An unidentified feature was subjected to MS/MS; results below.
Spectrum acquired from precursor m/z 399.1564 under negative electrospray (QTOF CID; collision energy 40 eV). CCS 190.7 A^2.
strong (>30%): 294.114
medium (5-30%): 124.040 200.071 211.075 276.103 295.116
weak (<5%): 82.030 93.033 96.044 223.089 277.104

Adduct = [M+HCOO]-
Formula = C20H22N2O4
Name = 2-[3-hydroxy-1-(3-phenoxybenzoyl)piperidin-3-yl]acetamide
Smiles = NC(=O)CC1(O)CCCN(C(=O)c2cccc(Oc3ccccc3)c2)C1
